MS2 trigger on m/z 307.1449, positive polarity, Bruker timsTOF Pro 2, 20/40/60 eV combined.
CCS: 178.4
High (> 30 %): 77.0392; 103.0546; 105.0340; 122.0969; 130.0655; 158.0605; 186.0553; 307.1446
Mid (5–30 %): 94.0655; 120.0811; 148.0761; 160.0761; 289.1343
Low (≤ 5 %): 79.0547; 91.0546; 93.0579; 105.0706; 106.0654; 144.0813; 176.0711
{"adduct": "[M+H]+", "formula": "C19H18N2O2", "name": "N-(2-ethylphenyl)-2-(5-phenyl-1,2-oxazol-3-yl)acetamide", "smiles": "C(C)c1ccccc1NC(=O)Cc1cc(-c2ccccc2)on1"}
